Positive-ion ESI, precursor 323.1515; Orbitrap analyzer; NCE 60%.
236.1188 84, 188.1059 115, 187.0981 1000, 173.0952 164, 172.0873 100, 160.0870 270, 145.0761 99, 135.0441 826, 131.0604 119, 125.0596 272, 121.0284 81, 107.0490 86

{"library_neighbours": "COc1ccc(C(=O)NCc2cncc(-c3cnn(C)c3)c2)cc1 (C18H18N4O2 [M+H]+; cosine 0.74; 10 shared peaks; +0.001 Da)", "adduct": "[M+H]+", "candidate_formulas": "C11H18N10S (+1.7 ppm), C9H20FN8O2P (+3.5 ppm), C18H18N4O2 (+3.9 ppm); 20 CHNOPSFCl formulas within 5 ppm", "formula": "C18H18N4O2", "fragments": "187.0981 C10H11N4+; 172.0873 C10H10N3+; 160.0870 C9H10N3+; 135.0441 C8H7O2+; 121.0284 C7H5O2+; 107.0490 C7H7O+", "smiles": "COc1cccc(C(=O)NCc2ccnc(-c3cnn(C)c3)c2)c1"}
